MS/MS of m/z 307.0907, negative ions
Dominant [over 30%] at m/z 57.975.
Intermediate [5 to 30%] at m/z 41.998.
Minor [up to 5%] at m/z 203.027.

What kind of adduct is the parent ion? [M-H]-
Formulas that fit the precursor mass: C9H20Cl2F2N4O (-0.8 ppm), C18H16N2OS (-1.2 ppm), C15H14F2N2O3 (+2.4 ppm), C9H16N4O8 (+3.8 ppm), C15H17FN2O2S (-4.9 ppm); 26 CHNOPSFCl formulas within 5 ppm
Top-ranked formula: C18H16N2OS
Fragmentation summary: 41.998 CNO-
Diagnostic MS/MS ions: 41.998 = cyanate
Elucidated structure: CC(Sc1nc(=O)cc(-c2ccccc2)[nH]1)c1ccccc1
Instrument: Orbitrap ID-X
Energy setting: NCE 60%
